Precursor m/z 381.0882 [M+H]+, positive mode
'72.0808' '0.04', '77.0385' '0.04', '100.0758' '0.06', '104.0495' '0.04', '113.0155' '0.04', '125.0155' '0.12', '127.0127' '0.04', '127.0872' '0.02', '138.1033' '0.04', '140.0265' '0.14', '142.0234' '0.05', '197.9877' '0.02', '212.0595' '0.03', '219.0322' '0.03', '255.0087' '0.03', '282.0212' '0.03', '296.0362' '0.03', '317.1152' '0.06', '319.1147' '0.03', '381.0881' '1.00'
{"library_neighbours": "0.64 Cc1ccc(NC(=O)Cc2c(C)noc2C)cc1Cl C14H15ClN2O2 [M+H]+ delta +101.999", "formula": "C17H18Cl2N4O2", "smiles": "CCN1CCN(c2cnn(-c3ccc(C)c(Cl)c3)c(=O)c2Cl)CC1=O", "instrument": "Bruker timsTOF Pro 2", "collision_energy": "stepped 20/40/60 eV", "ccs": "191.3"}
